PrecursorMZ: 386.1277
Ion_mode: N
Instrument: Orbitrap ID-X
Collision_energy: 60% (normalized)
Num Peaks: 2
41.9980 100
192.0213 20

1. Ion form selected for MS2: [M-H]-
2. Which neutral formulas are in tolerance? C20H22ClN3O3 (0.0 ppm), C12H23ClF5N3O3 (+0.4 ppm), C12H26ClN5O5S (+1.7 ppm), C18H26FNO3S2 (+3.0 ppm); 53 CHNOPSFCl formulas within 5 ppm
3. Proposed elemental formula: C20H22ClN3O3
4. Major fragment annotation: 192.0213 C10H7ClNO-, 41.9980 CNO-
5. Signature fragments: 41.9980 = cyanate
6. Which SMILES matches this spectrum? O=C(NC1CC(=O)N(c2ccc(Cl)cc2)C1)N(CCO)Cc1ccccc1
